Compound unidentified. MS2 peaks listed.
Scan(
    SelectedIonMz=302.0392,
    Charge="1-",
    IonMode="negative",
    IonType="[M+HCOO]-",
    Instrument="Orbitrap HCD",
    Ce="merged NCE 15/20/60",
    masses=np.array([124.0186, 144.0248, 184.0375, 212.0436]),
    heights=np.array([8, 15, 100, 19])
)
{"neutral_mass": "257.0412", "precursor_ion": "C11H7F3N3O4-", "fragments": "212.0436 C9H5F3N3-", "formula": "C10H6F3N3O2", "groups": "carboxylic acid; benzene ring; trifluoromethyl", "smiles": "O=C(O)c1cn(-c2cccc(C(F)(F)F)c2)nn1"}
